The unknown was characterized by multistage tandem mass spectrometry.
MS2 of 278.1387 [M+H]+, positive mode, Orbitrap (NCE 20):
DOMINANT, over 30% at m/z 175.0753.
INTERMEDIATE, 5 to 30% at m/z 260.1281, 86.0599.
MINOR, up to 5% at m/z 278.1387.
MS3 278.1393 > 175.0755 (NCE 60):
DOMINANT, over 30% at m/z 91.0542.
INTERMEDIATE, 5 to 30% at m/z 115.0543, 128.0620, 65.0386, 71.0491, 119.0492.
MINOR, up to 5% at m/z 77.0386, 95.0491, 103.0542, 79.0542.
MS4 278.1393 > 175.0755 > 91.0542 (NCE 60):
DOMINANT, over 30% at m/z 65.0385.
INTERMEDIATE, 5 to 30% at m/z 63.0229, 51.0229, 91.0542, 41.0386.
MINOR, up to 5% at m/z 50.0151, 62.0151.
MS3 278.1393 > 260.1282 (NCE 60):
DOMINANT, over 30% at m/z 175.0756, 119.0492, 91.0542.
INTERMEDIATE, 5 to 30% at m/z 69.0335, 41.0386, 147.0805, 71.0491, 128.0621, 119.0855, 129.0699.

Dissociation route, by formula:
C15H20NO4+ -(C4H9NO2)-> C11H11O2+ -(C4H4O2)-> C7H7+
C15H20NO4+ -(H2O)-> C15H18NO3+
formula	C15H19NO4
smiles	CC(CNC(=O)c1cccc(C2CCOC2)c1)C(=O)O
